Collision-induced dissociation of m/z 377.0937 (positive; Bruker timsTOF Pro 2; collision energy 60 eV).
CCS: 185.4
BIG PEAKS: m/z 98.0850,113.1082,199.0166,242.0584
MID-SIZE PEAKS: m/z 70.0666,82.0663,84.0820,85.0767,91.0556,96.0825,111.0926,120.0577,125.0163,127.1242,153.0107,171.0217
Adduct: [M+H]+
Neutral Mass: 376.0860
Formula: C15H21ClN2O5S
Groups: carboxylic acid; tertiary amine; sulfonamide; benzene ring; piperazine; aryl chloride
Smiles: CC1CN(CCOc2ccc(C(=O)O)cc2Cl)CCN1S(C)(=O)=O
